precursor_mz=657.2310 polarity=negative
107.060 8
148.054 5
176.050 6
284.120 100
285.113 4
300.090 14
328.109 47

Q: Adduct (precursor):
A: [2M-H]-
Q: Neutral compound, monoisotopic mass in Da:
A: 329.1176
Q: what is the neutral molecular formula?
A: C17H16FN3O3
Q: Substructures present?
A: carboxylic acid; amide; benzene ring; pyrimidine; aryl fluoride
Q: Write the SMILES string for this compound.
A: c1(C(=O)O)cc2c(cc1F)CCN(C(=O)c1cnc(C)nc1C)C2
Q: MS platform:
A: Bruker timsTOF Pro 2
Q: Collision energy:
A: 20/40/60 eV combined
Q: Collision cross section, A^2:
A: 253.4
